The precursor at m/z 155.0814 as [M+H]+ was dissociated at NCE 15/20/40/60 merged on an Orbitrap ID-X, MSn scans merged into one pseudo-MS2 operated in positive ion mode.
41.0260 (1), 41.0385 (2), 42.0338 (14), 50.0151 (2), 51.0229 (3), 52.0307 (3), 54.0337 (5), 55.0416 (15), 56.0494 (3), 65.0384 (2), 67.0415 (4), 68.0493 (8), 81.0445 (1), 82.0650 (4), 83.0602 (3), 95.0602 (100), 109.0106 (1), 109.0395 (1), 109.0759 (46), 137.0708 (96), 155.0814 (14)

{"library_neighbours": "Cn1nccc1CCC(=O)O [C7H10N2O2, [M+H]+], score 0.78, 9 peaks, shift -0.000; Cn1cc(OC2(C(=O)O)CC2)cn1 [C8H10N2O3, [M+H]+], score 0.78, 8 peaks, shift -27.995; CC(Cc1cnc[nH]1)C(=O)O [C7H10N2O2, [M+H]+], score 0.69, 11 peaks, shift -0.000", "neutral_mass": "154.0742", "candidate_formulas": "C7H10N2O2 (-0.7 ppm)", "formula": "C7H10N2O2", "fragments": "137.0708 C7H9N2O+, 109.0759 C6H9N2+, 95.0602 C5H7N2+", "neutral_losses": "H2O (water) to 137.0708, CH2O2 (formic acid (or H2O + CO)) to 109.0759, C2H4O2 (acetic acid) to 95.0602", "smiles": "Cn1ccc(CCC(=O)O)n1", "name": "3-(1-methyl-1H-pyrazol-3-yl)propanoic acid"}
